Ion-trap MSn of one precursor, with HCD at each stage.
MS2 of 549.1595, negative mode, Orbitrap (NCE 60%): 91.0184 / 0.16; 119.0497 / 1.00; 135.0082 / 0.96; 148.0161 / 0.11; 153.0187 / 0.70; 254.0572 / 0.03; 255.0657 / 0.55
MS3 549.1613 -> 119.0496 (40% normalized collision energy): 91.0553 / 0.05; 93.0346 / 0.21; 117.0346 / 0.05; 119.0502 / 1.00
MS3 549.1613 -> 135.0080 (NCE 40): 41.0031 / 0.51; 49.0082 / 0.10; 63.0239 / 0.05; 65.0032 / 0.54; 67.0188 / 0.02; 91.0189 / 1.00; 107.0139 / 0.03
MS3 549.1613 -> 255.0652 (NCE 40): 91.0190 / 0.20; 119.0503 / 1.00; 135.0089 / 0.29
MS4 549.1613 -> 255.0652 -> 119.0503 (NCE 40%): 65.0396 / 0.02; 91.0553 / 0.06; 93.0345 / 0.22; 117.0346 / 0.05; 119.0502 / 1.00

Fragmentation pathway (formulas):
C26H29O13- -(C18H22O12)-> C8H7O-
C26H29O13- -(C19H26O10)-> C7H3O3-
C26H29O13- -(C11H18O9)-> C15H11O4- -(C7H4O3)-> C8H7O-
ADDUCT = [M-H]-
FORMULA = C26H30O13
CLASS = Phenylpropanoids and polyketides > Flavonoids
NP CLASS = Shikimates and Phenylpropanoids / Flavonoids
NAME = Isoliquiritin apioside
SMILES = O=C(C=Cc1ccc(OC2OC(CO)C(O)C(O)C2OC2OCC(O)(CO)C2O)cc1)c1ccc(O)cc1O
MAIN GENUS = Glycyrrhiza
